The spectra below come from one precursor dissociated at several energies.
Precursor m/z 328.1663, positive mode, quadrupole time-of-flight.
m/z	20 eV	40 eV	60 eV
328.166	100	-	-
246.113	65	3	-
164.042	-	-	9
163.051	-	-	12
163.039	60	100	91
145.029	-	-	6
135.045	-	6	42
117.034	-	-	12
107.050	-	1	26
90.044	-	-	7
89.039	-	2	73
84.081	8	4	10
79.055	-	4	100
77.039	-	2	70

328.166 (C18H22N3O3+) is most intense at low collision energy but is overtaken by 79.055 (C6H7+) at high collision energy.
Q: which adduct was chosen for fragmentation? [M+H]+
Peak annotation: 246.113 C14H16NO3+; 163.039 C9H7O3+; 135.045 C8H7O2+; 117.034 C8H5O+; 107.050 C7H7O+; 89.039 C7H5+; 84.081 C5H10N+; 79.055 C6H7+
Composition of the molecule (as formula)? C18H21N3O3
Give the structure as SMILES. Cc1cnn(C2CCCN(C(=O)c3ccc(CC(=O)O)cc3)C2)c1
